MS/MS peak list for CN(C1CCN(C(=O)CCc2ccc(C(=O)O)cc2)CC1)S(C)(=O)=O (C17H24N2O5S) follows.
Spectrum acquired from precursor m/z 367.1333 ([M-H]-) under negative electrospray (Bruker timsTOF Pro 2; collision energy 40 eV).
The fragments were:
small peaks, ≤ 5 %: m/z 131.0500 [C9H7O-],217.1349 [C13H17N2O-],245.1657 [C15H21N2O-]
mid-size peaks, 5–30 %: m/z 63.9618 [O2S-],92.9887 [CH3NO2S-],148.0769 [C9H10NO-],177.0702 [C6H13N2O2S-],289.1561 [C16H21N2O3-],367.1335 [C17H23N2O5S-]
big peaks, > 30 %: m/z 78.9861 [CH3O2S-],108.0127 [C2H6NO2S-]
Collision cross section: 180.9
